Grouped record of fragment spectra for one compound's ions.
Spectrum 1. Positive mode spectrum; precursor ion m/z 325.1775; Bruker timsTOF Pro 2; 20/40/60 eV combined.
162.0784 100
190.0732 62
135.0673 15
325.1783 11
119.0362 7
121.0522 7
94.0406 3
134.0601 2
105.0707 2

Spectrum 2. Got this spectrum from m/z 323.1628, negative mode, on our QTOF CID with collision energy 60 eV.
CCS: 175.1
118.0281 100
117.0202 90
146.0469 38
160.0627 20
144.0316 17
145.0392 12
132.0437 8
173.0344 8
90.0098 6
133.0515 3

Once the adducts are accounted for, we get 324.1702 from 325.1775 as [M+H]+; 324.1701 from 323.1628 as [M-H]-.
Question: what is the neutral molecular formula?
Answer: C17H20N6O
Question: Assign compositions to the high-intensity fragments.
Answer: from the [M+H]+ precursor, 190.0732 C8H8N5O+; 162.0784 C7H8N5+; 121.0522 C5H5N4+; 119.0362 C5H3N4+
Question: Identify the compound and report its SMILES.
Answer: CN(CCc1ccccc1)C(=O)CN(C)c1ncnc2nc[nH]c12
